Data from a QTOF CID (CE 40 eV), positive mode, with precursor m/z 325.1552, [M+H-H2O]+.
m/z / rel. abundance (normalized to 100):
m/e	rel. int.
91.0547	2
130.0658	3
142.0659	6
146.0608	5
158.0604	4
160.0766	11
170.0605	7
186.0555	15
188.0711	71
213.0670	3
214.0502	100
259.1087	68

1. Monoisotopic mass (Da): 342.1580
2. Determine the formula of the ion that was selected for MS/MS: C19H21N2O3+
3. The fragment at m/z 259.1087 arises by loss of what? C5H6
4. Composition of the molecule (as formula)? C19H22N2O4
5. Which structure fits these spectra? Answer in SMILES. CCNC(=O)c1ccc(C)c(NC(=O)C2C3C=CC(C3)C2C(=O)O)c1
